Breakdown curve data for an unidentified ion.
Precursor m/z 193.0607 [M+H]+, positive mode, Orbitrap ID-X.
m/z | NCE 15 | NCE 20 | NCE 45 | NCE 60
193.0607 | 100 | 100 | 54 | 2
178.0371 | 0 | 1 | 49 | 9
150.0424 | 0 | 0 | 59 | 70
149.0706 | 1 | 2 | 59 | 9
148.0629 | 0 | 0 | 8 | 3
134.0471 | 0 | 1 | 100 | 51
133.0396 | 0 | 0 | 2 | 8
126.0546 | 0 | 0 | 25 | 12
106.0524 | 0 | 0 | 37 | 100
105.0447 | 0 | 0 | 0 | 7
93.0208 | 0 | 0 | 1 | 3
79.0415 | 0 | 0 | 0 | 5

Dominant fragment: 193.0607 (C9H9N2O3+) at low energy, 106.0524 (C6H6N2+) at high energy.
Which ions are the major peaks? 178.0371 C8H6N2O3+, 150.0424 C7H6N2O2+, 149.0706 C8H9N2O+, 134.0471 C7H6N2O+, 106.0524 C6H6N2+
Elemental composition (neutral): C9H8N2O3
Output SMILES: OC(=O)c1cnc2cc(OC)ccn12
Common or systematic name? 7-METHOXYIMIDAZO[1,2-A]PYRIDINE-3-CARBOXYLIC ACID
